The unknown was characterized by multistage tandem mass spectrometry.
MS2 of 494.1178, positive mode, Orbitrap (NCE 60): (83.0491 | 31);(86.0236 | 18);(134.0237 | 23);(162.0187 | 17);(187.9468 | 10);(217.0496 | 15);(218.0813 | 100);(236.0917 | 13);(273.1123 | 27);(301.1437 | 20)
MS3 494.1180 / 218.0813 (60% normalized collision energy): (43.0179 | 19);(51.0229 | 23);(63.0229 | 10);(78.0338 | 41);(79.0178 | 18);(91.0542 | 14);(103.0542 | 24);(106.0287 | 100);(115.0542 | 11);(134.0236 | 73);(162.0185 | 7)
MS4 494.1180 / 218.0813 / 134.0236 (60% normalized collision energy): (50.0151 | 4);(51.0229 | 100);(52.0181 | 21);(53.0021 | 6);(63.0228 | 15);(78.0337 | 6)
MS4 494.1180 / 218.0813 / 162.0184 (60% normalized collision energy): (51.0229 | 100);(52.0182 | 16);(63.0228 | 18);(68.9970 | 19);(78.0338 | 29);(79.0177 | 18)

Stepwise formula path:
C23H29BrNO6+, minus C11H17BrO3 gives C12H12NO3+, minus C5H8O gives C7H4NO2+
C23H29BrNO6+, minus C11H17BrO3 gives C12H12NO3+, minus C4H8 gives C8H4NO3+
{"adduct": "[M+H]+", "formula": "C23H28BrNO6", "smiles": "CCOC(=O)C1=C(N)OC2=C(C(=O)CC(C)(C)C2)C1c1cc(Br)c(OC)c(OCC)c1"}
